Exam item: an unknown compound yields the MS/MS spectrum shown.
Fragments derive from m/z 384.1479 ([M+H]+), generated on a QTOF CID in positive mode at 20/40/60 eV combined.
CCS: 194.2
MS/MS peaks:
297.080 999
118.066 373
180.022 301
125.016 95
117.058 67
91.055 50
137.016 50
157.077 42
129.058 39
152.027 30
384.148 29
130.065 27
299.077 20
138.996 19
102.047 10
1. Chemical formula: C21H22ClN3O2
2. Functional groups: tertiary amine; aniline nitrogen; benzene ring; morpholine; aryl chloride
3. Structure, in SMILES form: Clc1ccc(-c2cnc(CNc3ccccc3CN3CCOCC3)o2)cc1
